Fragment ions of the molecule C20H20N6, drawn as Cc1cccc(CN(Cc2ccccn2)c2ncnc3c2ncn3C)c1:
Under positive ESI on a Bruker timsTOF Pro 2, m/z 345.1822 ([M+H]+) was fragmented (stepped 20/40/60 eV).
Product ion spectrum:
S [above 30% of base peak]	105.0705 [C8H9+]	345.1835 [C20H21N6+]
M [5-30%]	77.0395 [C6H5+]	79.0551 [C6H7+]	103.0548 [C8H7+]	239.1048 [C12H11N6+]
W [below 5%]	107.0608 [C6H7N2+]
